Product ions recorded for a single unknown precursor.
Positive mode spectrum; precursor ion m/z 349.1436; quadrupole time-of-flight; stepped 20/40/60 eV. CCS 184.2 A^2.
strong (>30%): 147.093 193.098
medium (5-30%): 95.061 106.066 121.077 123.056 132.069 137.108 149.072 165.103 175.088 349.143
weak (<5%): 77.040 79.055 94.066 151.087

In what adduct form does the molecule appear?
[M+H]+
Molecular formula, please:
C17H21ClN4O2
Structure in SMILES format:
CC(NC(=O)c1cn(C)nc1C1CCOCC1)c1ccc(Cl)cn1
Can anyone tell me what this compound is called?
N-[(1R)-1-(5-chloropyridin-2-yl)ethyl]-1-methyl-3-(oxan-4-yl)-1H-pyrazole-4-carboxamide
